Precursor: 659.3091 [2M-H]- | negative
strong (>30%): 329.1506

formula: C18H22N2O4
fragments: 329.1506 C18H21N2O4-
instrument: Bruker timsTOF Pro 2
collision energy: 20 eV
ccs: 244.4
